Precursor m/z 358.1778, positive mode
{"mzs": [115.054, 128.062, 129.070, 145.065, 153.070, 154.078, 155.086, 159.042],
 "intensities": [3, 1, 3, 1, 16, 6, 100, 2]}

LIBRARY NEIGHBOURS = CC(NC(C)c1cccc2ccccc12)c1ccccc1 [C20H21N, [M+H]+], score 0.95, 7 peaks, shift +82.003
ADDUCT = [M+H]+
FORMULA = C22H22F3N
PRECURSOR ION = C22H23F3N+
FRAGMENTS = 155.086 C12H11+; 154.078 C12H10+; 153.070 C12H9+; 129.070 C10H9+; 115.054 C9H7+
CLASS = Benzenoids / Naphthalenes
NAME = Cinacalcet
SMILES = CC(NCCCc1cccc(C(F)(F)F)c1)c1cccc2ccccc12
INSTRUMENT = Orbitrap ID-X
COLLISION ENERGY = NCE 60%
